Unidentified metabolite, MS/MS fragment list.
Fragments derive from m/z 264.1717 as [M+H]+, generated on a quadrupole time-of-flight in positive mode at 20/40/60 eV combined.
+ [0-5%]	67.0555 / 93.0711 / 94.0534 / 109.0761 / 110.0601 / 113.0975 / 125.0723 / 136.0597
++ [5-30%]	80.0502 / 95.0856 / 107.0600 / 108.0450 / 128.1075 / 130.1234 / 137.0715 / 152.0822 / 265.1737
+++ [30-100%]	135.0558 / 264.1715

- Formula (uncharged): C14H21N3O2
- In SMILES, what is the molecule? C(O)C1CCC(NC(=O)c2cncnc2CC)CC1
- Can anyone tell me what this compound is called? 4-ethyl-N-[(1r,4r)-4-(hydroxymethyl)cyclohexyl]pyrimidine-5-carboxamide
